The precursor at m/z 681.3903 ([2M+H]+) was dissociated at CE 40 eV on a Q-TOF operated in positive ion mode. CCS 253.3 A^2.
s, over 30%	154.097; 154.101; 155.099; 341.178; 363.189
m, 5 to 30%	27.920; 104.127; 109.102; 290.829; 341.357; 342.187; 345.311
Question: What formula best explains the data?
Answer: C19H24N4O2
Question: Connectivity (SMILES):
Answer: Cc1noc(C2CCN(C(=O)NC3CCc4ccccc4CC3)C2)n1
